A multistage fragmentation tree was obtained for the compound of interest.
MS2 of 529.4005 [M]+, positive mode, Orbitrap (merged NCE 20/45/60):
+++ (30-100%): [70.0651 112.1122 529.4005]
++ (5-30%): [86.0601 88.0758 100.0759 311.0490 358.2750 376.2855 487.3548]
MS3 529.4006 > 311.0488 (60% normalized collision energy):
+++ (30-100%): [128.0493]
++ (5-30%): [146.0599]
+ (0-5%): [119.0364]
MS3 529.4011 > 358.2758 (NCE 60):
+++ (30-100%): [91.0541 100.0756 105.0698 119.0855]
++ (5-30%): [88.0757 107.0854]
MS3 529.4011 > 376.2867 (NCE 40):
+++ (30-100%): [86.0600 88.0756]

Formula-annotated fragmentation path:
C32H53N2O4+ -(C9H17NO2)-> C23H36NO2+
C32H53N2O4+ -(C9H15NO)-> C23H38NO3+
{"formula": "C32H53N2O4+", "smiles": "C=CC[N+]1(C2CC3C4CCC5CC(O)C(N6CCOCC6)CC5(C)C4CCC3(C)C2OC(C)=O)CCCC1", "name": "Rocuronium"}
